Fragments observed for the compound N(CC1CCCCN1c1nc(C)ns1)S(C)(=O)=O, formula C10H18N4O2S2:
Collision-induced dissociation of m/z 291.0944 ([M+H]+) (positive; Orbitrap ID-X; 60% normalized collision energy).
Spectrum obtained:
128.0274|100 C4H6N3S+,79.0540|76 C6H7+,81.0696|76 C6H9+,142.0432|68 C5H8N3S+,138.1024|67,182.0746|64 C8H12N3S+,96.0805|57 C6H10N+,101.0165|49 C3H5N2S+
